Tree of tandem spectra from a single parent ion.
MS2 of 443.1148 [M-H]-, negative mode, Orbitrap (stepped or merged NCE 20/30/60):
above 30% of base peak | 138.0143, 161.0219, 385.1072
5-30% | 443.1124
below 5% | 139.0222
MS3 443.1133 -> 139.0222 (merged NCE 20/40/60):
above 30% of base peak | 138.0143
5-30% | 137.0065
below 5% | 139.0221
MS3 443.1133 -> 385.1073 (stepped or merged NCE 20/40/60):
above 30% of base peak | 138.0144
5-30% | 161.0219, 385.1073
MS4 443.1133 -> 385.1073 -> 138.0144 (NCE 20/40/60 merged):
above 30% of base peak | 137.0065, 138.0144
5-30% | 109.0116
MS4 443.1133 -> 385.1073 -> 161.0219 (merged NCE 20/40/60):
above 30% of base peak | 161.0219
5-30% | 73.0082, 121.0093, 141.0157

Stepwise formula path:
C21H22F3O5S- -(C14H15F3O4)-> C7H7OS-
C21H22F3O5S- -(C2H2O2)-> C19H20F3O3S- -(C12H14F3O2)-> C7H6OS-
C21H22F3O5S- -(C2H2O2)-> C19H20F3O3S- -(C12H16O2S)-> C7H4F3O-
{"formula": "C21H23F3O5S", "smiles": "CCOC(COc1ccc(C(F)(F)F)cc1)CSc1ccc(OCC(=O)O)c(C)c1", "name": "Seladelpar"}
